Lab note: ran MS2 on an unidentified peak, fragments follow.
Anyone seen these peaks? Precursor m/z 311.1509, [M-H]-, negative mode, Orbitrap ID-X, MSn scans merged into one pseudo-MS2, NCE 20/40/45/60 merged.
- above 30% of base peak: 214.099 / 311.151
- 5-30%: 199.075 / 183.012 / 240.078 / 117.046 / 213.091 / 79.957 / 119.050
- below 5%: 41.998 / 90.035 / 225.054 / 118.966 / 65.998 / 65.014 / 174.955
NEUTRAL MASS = 312.1586
PRECURSOR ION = C17H19N4O2-
FORMULA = C17H20N4O2
GROUPS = amide; secondary amine; benzene ring; pyrrolidine; pyrimidine
SMILES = CCc1cc(=O)nc(-c2cccc(NC(=O)C3CCCN3)c2)[nH]1
